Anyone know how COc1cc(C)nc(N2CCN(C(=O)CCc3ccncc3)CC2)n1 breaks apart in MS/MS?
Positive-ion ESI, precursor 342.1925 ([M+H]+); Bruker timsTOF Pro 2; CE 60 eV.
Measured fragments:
(106.0654 100%)
(166.0982 40%)
(123.0557 13%)
(77.0383 13%)
(78.0339 10%)
(109.0763 9%)
(83.0606 8%)
(151.0748 8%)
(79.0546 8%)
(84.0442 6%)
(140.0821 5%)
(80.0496 4%)
Collision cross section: 174.0
